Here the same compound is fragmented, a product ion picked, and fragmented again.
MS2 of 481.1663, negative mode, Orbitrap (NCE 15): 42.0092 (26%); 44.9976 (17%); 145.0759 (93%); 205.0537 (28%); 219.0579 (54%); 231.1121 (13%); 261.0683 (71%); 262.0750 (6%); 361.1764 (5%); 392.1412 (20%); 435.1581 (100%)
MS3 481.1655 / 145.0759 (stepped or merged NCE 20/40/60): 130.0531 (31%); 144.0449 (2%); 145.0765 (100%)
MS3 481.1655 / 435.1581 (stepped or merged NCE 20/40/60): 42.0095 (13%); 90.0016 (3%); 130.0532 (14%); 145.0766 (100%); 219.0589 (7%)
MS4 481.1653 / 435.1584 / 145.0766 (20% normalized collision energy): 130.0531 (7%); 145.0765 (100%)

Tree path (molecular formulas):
C23H25N6O4S-, minus CH2O2 gives C22H23N6O2S-, minus C13H14N4O2S gives C9H9N2-
ADDUCT	[M+HCOO]-
FORMULA	C22H24N6O2S
CLASS	Azoles / Tetrazoles
SMILES	n1(-c2ccccc2CC)nnnc1SCC(=O)NCCc1c[nH]c2cc(OC)ccc12
NAME	2-[1-(2-ethylphenyl)tetrazol-5-yl]sulfanyl-N-[2-(6-methoxy-1H-indol-3-yl)ethyl]acetamide
